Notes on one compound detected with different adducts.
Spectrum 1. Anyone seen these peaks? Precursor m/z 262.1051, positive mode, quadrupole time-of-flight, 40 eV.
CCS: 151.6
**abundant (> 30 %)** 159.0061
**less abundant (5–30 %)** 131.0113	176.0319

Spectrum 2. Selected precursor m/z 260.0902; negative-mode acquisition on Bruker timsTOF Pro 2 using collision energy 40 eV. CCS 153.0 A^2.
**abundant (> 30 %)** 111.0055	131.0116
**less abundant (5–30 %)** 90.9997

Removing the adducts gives 261.0978 from 262.1051 as [M+H]+; 261.0975 from 260.0902 as [M-H]-.
formula	C12H14F3NO2
fragments	from the [M+H]+ precursor, 176.0319 C7H5F3NO+; 159.0061 C7H2F3O+; 131.0113 C6H2F3+
name	2,4,5-trifluoro-N-(1-hydroxy-2-methylbutan-2-yl)benzamide
smiles	CCC(C)(CO)NC(=O)c1cc(F)c(F)cc1F
